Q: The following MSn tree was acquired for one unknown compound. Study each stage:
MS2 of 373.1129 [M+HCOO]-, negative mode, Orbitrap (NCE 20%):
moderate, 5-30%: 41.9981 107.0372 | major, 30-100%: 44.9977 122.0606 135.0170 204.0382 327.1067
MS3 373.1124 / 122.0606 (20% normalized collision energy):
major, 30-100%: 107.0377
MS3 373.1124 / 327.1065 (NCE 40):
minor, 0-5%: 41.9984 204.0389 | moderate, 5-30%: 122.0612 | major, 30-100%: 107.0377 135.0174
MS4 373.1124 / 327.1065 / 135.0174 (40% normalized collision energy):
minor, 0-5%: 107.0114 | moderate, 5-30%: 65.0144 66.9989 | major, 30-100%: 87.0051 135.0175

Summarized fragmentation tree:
C15H16F3N4O4-, minus C8H8F3N3O3 gives C7H8NO-
C15H16F3N4O4-, minus CH2O2 gives C14H14F3N4O2-, minus C10H12N2O2 gives C4H2F3N2-
FORMULA: C14H15F3N4O2
SMILES: O(C)c1cccc(NC(=O)NCCn2ccc(C(F)(F)F)n2)c1
